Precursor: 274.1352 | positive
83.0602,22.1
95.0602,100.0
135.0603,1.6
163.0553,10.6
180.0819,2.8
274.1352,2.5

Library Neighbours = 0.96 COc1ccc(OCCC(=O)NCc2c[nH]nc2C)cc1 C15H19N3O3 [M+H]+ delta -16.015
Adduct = [M+H]+
Candidate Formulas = C15H16FN3O (+0.7 ppm), C17H20ClN (-1.8 ppm), C7H20FN5O3S (+3.1 ppm), C18H15N3 (+4.9 ppm); 6 CHNOPSFCl formulas within 5 ppm
Formula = C15H16FN3O
Fragments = 163.0553 C10H8FO+, 95.0602 C5H7N2+, 83.0602 C4H7N2+
Smiles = Cc1[nH]ncc1CNC(=O)C1CC1c1ccc(F)cc1
Instrument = Orbitrap ID-X
Collision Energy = NCE 30
